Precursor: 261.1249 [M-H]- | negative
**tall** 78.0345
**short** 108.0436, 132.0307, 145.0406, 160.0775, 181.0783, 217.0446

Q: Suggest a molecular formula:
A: C14H18N2O3
Q: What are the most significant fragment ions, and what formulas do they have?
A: 145.0406 C8H5N2O-; 78.0345 C5H4N-
Q: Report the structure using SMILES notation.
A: N1(C(=O)c2ccncc2)CCCCC1CCC(=O)O
Q: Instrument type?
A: Bruker timsTOF Pro 2
Q: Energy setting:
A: 60 eV
Q: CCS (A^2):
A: 163.1
